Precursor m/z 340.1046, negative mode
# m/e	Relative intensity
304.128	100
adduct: [M+Cl]-
candidate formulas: C13H18F3N3O2 (+0.3 ppm), C8H19ClF3N7 (+3.1 ppm), C10H20ClN7O2 (-4.9 ppm); 12 CHNOPSFCl formulas within 5 ppm
formula: C13H18F3N3O2
neutral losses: ClH (hydrogen chloride) to 304.128
smiles: COCC1(C(=O)Nc2c(C)c(C(F)(F)F)nn2C)CCC1
instrument: Orbitrap ID-X
collision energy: 15% (normalized)
